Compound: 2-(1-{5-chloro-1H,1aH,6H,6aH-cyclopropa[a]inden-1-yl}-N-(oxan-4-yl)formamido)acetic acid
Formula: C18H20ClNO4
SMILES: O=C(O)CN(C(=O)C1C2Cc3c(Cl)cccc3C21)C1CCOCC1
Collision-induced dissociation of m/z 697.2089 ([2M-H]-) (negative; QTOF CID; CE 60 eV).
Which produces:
(128.0718 62) C6H10NO2-; (203.0264 23) C12H8ClO-; (268.1350 33) C17H18NO2-; (274.0999 28) C16H17ClNO-; (304.1110 100) C17H19ClNO2-
